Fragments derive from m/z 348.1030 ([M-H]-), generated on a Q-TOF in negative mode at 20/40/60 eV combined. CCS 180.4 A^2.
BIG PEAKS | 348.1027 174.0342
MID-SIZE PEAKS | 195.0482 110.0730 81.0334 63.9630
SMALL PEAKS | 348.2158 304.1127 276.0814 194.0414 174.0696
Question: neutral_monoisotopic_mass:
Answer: 349.1096
Question: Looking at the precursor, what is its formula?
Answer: C16H18N3O4S-
Question: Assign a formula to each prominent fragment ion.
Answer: 195.0482 C10H11O2S-, 174.0342 C5H8N3O2S-, 110.0730 C5H8N3-
Question: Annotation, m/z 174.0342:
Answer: C5H8N3O2S-
Question: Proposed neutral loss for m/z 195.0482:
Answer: C6H7N3O2
Question: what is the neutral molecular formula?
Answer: C16H19N3O4S
Question: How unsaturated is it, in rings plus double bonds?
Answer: 9
Question: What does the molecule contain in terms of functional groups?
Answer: carboxylic acid, sulfonamide, benzene ring, pyrazole
Question: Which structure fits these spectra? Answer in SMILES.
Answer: CCn1cc(NS(=O)(=O)c2cc(C(=O)O)cc3c2CCCC3)cn1
Question: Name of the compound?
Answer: 4-[(1-ethyl-1H-pyrazol-4-yl)sulfamoyl]-5,6,7,8-tetrahydronaphthalene-2-carboxylic acid
